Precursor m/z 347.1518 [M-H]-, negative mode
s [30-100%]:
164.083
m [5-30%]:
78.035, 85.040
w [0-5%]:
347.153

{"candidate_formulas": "C13H25F4N2O2P (+0.3 ppm), C20H20N4O2 (+1.3 ppm), C9H23ClF2N8O2 (-2.8 ppm), C17H26F2O3S (+5.8 ppm), C18H19F3N4 (+8.3 ppm); 61 CHNOPSFCl formulas within 10 ppm", "formula": "C20H20N4O2", "precursor_ion": "C20H19N4O2-", "rdbe": "13", "smiles": "O=C(NCCNC(=O)c1cccnc1)NCc1ccc2ccccc2c1", "instrument": "Bruker timsTOF Pro 2", "collision_energy": "stepped 20/40/60 eV", "ccs": "187.3"}
